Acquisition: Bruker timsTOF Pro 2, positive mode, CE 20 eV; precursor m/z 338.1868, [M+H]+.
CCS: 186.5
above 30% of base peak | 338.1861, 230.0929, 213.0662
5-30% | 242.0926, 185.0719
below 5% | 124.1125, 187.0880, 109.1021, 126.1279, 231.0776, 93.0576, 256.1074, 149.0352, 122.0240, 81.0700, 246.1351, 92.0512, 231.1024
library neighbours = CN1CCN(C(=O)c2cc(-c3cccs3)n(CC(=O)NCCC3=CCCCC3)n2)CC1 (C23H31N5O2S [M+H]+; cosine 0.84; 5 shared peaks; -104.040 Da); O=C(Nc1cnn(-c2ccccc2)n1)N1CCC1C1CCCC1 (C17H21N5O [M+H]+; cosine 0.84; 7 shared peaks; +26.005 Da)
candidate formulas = C20H23N3O2 (+1.5 ppm), C10H21F2N9O2 (+2.7 ppm), C17H27ClF3N (+3.3 ppm), C15H24ClN7 (+4.0 ppm), C15H29FNO4P (-6.8 ppm); 30 CHNOPSFCl formulas within 10 ppm
formula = C20H23N3O2
fragments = 242.0926 C13H12N3O2+; 230.0929 C12H12N3O2+; 213.0662 C12H9N2O2+; 187.0880 C11H11N2O+; 185.0719 C11H9N2O+; 126.1279 C8H16N+; 124.1125 C8H14N+; 109.1021 C8H13+
groups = amide, pyridine
name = 3-[(pyridin-4-yl)methoxy]-N-{spiro[2.5]octan-1-yl}pyridine-2-carboxamide
smiles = C1CCCCC12CC2NC(=O)c1ncccc1OCc1ccncc1
